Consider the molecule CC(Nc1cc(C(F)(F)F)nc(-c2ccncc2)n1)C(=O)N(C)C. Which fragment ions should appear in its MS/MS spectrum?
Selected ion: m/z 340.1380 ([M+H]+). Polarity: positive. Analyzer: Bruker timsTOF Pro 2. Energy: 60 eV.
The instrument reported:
TALL, 30-100%: 267.0857 [C12H10F3N4+],105.0450
MEDIUM, 5-30%: 253.0696 [C11H8F3N4+],241.0733,240.0748,226.0593 [C10H7F3N3+],225.0525,224.0437 [C10H5F3N3+],220.0683,213.0526,206.0531,163.0489,137.0327,131.0606,80.0489 [C5H6N+],79.0415
SHORT, 0-5%: 199.0477,157.0629,156.0562 [C9H6N3+],117.0261
